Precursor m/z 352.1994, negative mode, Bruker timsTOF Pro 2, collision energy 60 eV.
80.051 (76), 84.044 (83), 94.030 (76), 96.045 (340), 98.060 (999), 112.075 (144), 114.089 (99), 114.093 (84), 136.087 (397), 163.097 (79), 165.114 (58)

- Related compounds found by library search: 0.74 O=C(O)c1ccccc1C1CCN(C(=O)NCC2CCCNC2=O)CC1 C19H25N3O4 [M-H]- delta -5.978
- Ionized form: [M+HCOO]-
- Formulas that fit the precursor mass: C15H25N5O2 (+1.2 ppm), C15H33NOS2 (+2.7 ppm), C13H24F3N5 (+9.2 ppm), C15H30FNO2S (+10.0 ppm); 10 CHNOPSFCl formulas within 10 ppm
- Best-fit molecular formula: C15H25N5O2
- Formula, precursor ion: C16H26N5O4-
- Peak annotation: 136.087 C7H10N3-, 98.060 C5H8NO-, 96.045 C5H6NO-
- Functional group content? alcohol; urea; piperidine
- Output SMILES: CC1(O)CCCN(C(=O)NCc2nnc3n2CCCCC3)C1
